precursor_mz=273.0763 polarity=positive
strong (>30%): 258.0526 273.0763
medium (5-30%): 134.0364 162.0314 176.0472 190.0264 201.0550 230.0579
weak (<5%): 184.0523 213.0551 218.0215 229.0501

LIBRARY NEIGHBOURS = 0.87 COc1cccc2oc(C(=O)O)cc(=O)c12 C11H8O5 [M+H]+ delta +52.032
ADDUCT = [M+H-H2O]+
FORMULA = C15H14O6
FRAGMENTS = 258.0526 C14H10O5+; 230.0579 C13H10O4+; 201.0550 C12H9O3+; 190.0264 C10H6O4+; 162.0314 C9H6O3+
CLASS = Naphthopyrans / Naphthopyranones
NP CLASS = Polyketides; Naphthalenes
SMILES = COc1cc(O)cc2cc3c(c(O)c12)C(=O)CC(C)(O)O3
NAME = O8-Demethylfonsecin B
MAIN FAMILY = Trichocomaceae
INSTRUMENT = Orbitrap ID-X, MSn scans merged into one pseudo-MS2
COLLISION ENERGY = stepped or merged NCE 20/40/45/60
